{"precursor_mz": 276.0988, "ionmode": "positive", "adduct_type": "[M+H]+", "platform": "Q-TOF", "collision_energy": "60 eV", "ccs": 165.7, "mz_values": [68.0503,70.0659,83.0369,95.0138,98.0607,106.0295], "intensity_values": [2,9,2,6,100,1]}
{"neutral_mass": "275.0906", "precursor_ion": "C13H14N3O4+", "formula": "C13H13N3O4", "rdbe": "9", "smiles": "CN1CC(NC(=O)c2cc(-c3ccco3)on2)CC1=O"}
